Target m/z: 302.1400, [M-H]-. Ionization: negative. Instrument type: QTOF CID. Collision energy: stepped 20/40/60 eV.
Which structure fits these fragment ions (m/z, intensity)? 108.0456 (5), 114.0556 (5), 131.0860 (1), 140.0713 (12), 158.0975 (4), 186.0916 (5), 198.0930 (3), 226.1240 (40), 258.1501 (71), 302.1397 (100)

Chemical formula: C17H21NO4. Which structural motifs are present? carboxylic acid; amide; methoxy; benzene ring; piperidine. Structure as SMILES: COC1(C(=O)N2CCC(c3ccccc3C(=O)O)CC2)CC1.
